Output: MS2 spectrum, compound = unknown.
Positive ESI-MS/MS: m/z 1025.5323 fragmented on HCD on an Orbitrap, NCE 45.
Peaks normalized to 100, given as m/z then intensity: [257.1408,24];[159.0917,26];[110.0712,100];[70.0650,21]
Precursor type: [M+H]+. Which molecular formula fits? C50H68N14O10. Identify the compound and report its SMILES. CCCCC(NC(C)=O)C(=O)NC1CC(=O)NCCCCC(C(=O)O)NC(=O)C(Cc2c[nH]c3ccccc23)NC(=O)C(CCCN=C(N)N)NC(=O)C(Cc2ccccc2)NC(=O)C(Cc2cnc[nH]2)NC1=O. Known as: Bremelanotide.
